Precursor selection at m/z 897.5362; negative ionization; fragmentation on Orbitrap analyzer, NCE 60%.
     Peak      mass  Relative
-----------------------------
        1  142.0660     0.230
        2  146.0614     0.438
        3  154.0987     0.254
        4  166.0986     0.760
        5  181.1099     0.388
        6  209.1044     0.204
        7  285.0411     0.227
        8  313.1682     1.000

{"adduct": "[M-H]-", "formula": "C48H70N10O7", "fragments": "313.1682 C17H21N4O2-; 154.0987 C7H12N3O-", "smiles": "CCC(C)C(NC(=O)C(N)CC(C)C)C(=O)N1CCCC1C(=O)N1CCCC1C(=O)NC(Cc1ccccc1)C(=O)NC(Cc1c[nH]c2ccccc12)C(=O)NC(CCCCN)C(N)=O"}
